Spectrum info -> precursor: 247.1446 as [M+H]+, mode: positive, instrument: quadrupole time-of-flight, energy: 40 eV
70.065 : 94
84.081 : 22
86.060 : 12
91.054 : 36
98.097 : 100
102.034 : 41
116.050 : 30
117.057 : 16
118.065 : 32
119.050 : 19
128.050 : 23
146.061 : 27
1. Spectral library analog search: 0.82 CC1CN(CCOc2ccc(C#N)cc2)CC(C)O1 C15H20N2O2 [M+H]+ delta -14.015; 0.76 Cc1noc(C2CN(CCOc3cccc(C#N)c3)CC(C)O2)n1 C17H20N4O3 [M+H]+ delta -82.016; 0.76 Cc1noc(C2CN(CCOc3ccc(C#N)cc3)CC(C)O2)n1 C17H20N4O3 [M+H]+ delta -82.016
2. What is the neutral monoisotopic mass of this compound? 246.1368
3. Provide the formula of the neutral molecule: C14H18N2O2
4. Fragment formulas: 118.065 C8H8N+, 102.034 C7H4N+, 98.097 C6H12N+, 91.054 C7H7+, 70.065 C4H8N+
5. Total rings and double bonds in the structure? 7
6. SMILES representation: CC1CN(CCOc2ccc(C#N)cc2)CCO1
